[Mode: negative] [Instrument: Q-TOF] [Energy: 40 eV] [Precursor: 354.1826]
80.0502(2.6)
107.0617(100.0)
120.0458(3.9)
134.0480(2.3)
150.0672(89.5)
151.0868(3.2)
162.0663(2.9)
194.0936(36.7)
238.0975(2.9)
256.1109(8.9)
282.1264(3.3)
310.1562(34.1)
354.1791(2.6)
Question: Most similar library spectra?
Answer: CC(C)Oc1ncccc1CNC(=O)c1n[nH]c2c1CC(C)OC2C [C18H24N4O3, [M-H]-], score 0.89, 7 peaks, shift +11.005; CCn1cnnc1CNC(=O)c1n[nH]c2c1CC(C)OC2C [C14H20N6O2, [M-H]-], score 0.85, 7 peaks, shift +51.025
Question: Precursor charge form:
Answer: [M-H]-
Question: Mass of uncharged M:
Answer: 355.1896
Question: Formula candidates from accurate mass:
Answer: C11H27FN7O3P (+0.5 ppm), C20H25N3O3 (+0.8 ppm), C15H34ClN3S2 (+4.5 ppm), C12H30ClN7OS (-6.3 ppm), C15H31FNO5P (-7.1 ppm); 43 CHNOPSFCl formulas within 10 ppm
Question: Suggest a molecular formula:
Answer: C20H25N3O3
Question: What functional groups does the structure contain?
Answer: amide; benzene ring; pyrazole
Question: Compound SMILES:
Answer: CC1Cc2c(C(=O)NCc3ccccc3OC3CCC3)n[nH]c2C(C)O1
